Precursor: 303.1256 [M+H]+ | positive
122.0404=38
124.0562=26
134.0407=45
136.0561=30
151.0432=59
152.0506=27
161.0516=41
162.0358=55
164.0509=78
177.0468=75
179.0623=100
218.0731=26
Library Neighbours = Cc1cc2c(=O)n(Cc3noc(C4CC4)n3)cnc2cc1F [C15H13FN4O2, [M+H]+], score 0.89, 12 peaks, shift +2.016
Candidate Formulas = C15H15FN4O2 (+1.4 ppm), C14H22O5S (-1.6 ppm), C10H15F5N4O (+5.7 ppm), C18H22S2 (+6.7 ppm), C9H20ClFN4O4 (+8.6 ppm); 42 CHNOPSFCl formulas within 10 ppm
Formula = C15H15FN4O2
Fragments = 179.0623 C9H8FN2O+, 177.0468 C9H6FN2O+, 162.0358 C9H5FNO+, 161.0516 C9H6FN2+
Groups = benzene ring; pyrimidine; aryl fluoride
Smiles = Cc1cc2c(=O)n(Cc3noc(C(C)C)n3)cnc2cc1F
Name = 7-fluoro-6-methyl-3-{[5-(propan-2-yl)-1,2,4-oxadiazol-3-yl]methyl}-3,4-dihydroquinazolin-4-one
Instrument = Bruker timsTOF Pro 2
Collision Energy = 60 eV
Ccs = 172.4
